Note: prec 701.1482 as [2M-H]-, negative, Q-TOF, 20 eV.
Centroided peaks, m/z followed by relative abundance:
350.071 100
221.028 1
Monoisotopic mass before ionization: 351.0777. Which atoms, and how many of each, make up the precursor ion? C32H33N2O12S2-. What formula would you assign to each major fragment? 350.071 C16H16NO6S-. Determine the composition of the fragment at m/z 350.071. C16H16NO6S-. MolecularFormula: C16H17NO6S. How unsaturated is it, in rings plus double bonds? 9. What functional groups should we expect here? carboxylic acid; methoxy; sulfonamide; benzene ring; morpholine. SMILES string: COc1ccc(S(=O)(=O)N2CCOCC2C(=O)O)c2ccccc12.
